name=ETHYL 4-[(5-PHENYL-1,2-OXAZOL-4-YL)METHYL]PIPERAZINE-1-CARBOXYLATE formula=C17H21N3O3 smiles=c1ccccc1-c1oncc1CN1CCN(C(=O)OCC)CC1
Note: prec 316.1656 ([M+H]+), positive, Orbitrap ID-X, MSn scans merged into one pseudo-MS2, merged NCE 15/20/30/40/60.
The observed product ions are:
Intense (30-100%) at m/z 95.049	105.033	158.060.
Moderate (5-30%) at m/z 51.023	77.038	105.045	113.071	159.113.
